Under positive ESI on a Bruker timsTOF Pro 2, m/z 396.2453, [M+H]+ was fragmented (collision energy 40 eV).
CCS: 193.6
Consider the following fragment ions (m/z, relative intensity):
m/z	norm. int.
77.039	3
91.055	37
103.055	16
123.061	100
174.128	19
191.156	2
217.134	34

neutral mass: 395.2373
precursor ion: C24H31FN3O+
formula: C24H30FN3O
smiles: CC(c1ccccc1F)N(C(=O)NC1CCN(Cc2ccccc2)CC1)C1CC1
